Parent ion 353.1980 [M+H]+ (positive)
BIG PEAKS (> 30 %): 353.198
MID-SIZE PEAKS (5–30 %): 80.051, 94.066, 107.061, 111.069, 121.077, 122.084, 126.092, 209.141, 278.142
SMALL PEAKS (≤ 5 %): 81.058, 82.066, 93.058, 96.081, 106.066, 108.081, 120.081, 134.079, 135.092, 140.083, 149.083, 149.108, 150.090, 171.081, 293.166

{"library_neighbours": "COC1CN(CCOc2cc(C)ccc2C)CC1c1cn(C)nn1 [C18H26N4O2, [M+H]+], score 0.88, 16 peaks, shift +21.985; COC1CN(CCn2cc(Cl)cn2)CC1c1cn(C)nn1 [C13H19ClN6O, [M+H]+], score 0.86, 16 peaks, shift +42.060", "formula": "C20H24N4O2", "fragments": "209.141 C10H17N4O+; 107.061 C6H7N2+; 94.066 C6H8N+", "smiles": "COC1CN(CCOc2cccc3ccccc23)CC1c1cn(C)nn1", "name": "4-[(3S,4S)-4-methoxy-1-[2-(naphthalen-1-yloxy)ethyl]pyrrolidin-3-yl]-1-methyl-1H-1,2,3-triazole", "instrument": "Bruker timsTOF Pro 2", "collision_energy": "stepped 20/40/60 eV", "ccs": "184.0"}
